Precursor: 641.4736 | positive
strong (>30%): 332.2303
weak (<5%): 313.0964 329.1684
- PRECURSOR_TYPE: [2M+Na]+
- If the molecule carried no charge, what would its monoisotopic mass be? 309.2416
- So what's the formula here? C17H31N3O2
- What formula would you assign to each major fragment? 332.2303 C17H31N3NaO2+
- Instrument: Bruker timsTOF Pro 2
- Collision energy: 20 eV
- Collision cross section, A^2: 249.5
